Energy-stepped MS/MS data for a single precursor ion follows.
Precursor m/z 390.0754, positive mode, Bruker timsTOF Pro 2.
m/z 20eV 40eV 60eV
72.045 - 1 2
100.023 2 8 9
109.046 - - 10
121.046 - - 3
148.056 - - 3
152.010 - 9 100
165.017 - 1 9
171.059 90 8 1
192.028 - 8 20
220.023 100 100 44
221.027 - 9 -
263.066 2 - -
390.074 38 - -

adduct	[M+H]+
formula	C18H16FN3O2S2
smiles	O=C(Cc1nc(-c2ccc(F)cc2)cs1)N1CCOC(c2nccs2)C1
